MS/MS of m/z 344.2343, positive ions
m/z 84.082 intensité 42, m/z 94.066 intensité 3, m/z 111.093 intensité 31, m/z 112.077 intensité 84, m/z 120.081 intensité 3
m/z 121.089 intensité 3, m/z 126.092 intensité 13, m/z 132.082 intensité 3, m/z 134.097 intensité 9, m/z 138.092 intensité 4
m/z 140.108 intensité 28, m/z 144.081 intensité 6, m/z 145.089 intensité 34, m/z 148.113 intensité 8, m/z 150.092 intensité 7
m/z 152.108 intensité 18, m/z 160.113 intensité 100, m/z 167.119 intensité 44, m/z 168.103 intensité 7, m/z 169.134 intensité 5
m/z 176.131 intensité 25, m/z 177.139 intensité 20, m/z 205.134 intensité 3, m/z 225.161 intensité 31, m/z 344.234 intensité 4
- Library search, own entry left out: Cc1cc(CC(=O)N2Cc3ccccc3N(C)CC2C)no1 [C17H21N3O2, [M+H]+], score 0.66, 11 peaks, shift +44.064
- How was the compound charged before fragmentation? [M+H]+
- Possible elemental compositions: C15H32F3N3S (+0.3 ppm), C20H29N3O2 (+3.0 ppm), C25H29N (-8.7 ppm); 19 CHNOPSFCl formulas within 10 ppm
- Formula: C20H29N3O2
- The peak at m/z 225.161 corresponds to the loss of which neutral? C8H9N
- Motif-indicating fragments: 84.082 = tetrahydropyridinium (piperidine type)
- Moieties: amide; aniline nitrogen; benzene ring; piperidine
- Molecular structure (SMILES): CCC(=O)N1CCCC(C(=O)N2Cc3ccccc3N(C)CC2C)C1
- MS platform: Bruker timsTOF Pro 2
- Which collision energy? 40 eV
- CCS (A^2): 176.2
